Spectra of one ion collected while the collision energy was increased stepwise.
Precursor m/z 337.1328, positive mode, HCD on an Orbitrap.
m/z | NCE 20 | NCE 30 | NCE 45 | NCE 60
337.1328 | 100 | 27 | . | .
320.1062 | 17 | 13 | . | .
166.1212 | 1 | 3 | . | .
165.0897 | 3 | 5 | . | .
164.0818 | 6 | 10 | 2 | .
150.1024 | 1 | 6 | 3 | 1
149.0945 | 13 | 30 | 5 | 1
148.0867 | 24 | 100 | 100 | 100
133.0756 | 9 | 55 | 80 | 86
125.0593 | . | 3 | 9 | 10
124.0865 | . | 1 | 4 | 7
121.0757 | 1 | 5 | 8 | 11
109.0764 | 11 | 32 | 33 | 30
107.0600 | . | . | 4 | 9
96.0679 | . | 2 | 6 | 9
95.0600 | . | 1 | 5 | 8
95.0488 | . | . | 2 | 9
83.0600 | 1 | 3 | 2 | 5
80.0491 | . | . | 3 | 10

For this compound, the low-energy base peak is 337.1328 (C15H21N4O3S+) and the high-energy base peak is 148.0867 (C8H10N3+).
1. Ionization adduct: [M+H]+
2. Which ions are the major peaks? 320.1062 C15H18N3O3S+, 149.0945 C8H11N3+, 148.0867 C8H10N3+, 133.0756 C8H9N2+, 121.0757 C7H9N2+, 109.0764 C6H9N2+, 80.0491 C5H6N+
3. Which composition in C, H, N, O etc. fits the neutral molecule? C15H20N4O3S
4. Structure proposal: COc1cccc(S(=O)(=O)N2CC(N)C(c3cn(C)cn3)C2)c1
5. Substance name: rac-(3R,4S)-1-(3-methoxybenzenesulfonyl)-4-(1-methyl-1H-imidazol-4-yl)pyrrolidin-3-amine
